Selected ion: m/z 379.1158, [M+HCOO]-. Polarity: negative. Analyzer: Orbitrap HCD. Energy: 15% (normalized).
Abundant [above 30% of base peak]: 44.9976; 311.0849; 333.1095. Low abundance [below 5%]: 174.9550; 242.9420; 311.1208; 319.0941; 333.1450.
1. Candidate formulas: C17H14N6O2 (-0.7 ppm), C15H23ClO6 (-2.2 ppm), C14H20F2N2O3S (+4.0 ppm), C12H22F4N2S2 (+4.6 ppm), C16H18F4O3 (-4.8 ppm); 39 CHNOPSFCl formulas within 5 ppm
2. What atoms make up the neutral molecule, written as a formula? C17H14N6O2
